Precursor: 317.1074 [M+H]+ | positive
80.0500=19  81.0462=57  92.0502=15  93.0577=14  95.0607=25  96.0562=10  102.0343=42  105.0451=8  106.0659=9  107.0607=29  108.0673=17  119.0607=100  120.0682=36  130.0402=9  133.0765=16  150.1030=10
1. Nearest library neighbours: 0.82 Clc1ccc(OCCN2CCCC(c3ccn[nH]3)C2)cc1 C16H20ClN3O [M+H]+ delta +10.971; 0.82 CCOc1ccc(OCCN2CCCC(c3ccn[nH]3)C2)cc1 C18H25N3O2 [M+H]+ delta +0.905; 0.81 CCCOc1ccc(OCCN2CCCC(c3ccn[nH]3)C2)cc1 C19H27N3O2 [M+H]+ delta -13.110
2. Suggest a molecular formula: C15H16N4O2S
3. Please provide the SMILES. N#Cc1ccccc1S(=O)(=O)N1CCCC(c2ccn[nH]2)C1
4. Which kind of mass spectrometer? Bruker timsTOF Pro 2
5. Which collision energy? 60 eV
6. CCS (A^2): 164.4
